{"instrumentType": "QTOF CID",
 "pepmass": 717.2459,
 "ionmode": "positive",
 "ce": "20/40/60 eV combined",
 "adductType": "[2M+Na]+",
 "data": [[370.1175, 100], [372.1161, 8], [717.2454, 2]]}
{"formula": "C15H20F3N3OS"}
